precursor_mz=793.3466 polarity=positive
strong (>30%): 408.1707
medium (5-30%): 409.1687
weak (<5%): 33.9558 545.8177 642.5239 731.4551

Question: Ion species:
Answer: [2M+Na]+
Question: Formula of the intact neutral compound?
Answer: C21H24FN3O3
Question: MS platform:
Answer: Bruker timsTOF Pro 2
Question: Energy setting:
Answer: 60 eV
Question: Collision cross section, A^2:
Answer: 281.9
